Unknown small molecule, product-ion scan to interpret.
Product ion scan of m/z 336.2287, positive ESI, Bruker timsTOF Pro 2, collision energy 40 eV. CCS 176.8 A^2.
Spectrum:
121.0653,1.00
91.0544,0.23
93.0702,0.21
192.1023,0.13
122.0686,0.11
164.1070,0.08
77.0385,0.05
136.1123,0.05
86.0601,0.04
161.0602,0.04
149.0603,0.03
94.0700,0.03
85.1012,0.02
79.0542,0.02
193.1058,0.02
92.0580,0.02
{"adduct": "[M+H]+", "formula": "C18H29N3O3", "smiles": "c1ccc(OCC(=O)N(C)C)cc1CNC(=O)NC(CC)C(C)C"}
